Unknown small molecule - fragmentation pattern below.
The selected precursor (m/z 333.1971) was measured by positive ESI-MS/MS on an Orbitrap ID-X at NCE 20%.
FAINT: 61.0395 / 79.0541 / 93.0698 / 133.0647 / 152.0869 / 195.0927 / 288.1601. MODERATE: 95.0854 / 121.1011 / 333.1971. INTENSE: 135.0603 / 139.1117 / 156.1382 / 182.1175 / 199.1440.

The [M+H]+ assignment implies a neutral mass of 333.1971 - 1.0073 = 332.1898 Da.
Candidate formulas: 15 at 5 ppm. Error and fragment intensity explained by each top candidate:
C19H25FN2O2 -0.6 ppm, 100%
C16H26F2N2O3 -4.0 ppm, 84%
C12H22F2N8O +4.1 ppm, 64%
C14H28N4O3S +4.9 ppm, 84%
C19H25FN2O2 is favoured by the fragmentation data (-0.6 ppm; RDBE 8).
Identify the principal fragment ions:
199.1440 C10H19N2O2+, loss of C9H7F
182.1175 C10H16NO2+, loss of C9H10FN
156.1382 C9H18NO+, loss of C10H8FNO
139.1117 C9H15O+, loss of C10H11FN2O
135.0603 C9H8F+, loss of C10H18N2O2
121.1011 C9H13+, loss of C10H13FN2O2
95.0854 C7H11+, loss of C12H15FN2O2
Annotation: O=C(NC1CCc2c(F)cccc21)NC1CCCC12CCOCC2, C19H25FN2O2
Configuration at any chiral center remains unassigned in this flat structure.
